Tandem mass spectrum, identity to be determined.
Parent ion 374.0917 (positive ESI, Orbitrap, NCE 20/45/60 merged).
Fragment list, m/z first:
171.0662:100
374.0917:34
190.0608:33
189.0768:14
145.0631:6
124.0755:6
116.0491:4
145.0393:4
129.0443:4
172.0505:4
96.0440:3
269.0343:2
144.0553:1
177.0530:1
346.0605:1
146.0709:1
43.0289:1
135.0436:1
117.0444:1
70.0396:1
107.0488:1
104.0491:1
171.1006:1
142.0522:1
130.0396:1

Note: [M+H]+ assumed; M = 374.0917 - 1.0073 = 373.0844 Da.
Formula: C16H15N5O4S, -0.1 ppm, RDBE 12 (one of 71 candidates at 5 ppm).
Formulas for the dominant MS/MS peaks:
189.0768 C9H9N4O+, loss of C7H7NO3S
172.0505 C9H6N3O+, loss of C7H10N2O3S
171.0662 C9H7N4+, loss of C7H9NO4S
145.0631 C8H7N3+, loss of C8H9N2O4S
124.0755 C7H10NO+, loss of C9H6N4O3S
96.0440 C5H6NO+, loss of C11H10N4O3S
Bond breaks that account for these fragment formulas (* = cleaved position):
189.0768 *NC(=O)c1ccc(-n2cnnc2)cc1
172.0505 *C(=O)c1ccc(-n2cnnc2)cc1
145.0631 *c1ccc(-n2cnnc2)cc1
124.0755 *c1cccnc1OCC
The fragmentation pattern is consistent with CCOc1ncccc1S(=O)(=O)NC(=O)c1ccc(-n2cnnc2)cc1, formula C16H15N5O4S.
